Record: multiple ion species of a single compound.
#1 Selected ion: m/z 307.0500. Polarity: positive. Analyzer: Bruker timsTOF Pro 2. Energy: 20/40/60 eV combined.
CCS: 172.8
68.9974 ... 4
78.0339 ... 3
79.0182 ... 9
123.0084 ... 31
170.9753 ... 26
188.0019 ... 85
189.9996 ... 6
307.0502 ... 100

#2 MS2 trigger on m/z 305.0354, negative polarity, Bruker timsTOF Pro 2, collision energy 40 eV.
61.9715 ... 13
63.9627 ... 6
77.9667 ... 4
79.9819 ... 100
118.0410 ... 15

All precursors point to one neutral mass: 306.0427 from 307.0500 as [M+H]+, 306.0427 from 305.0354 as [M-H]-.
FORMULA	C12H10N4O4S
FRAGMENTS	from the [M+H]+ precursor, 79.0182 C5H3O+
SMILES	Cc1oc(-c2nc(-c3ccccn3)no2)cc1S(N)(=O)=O
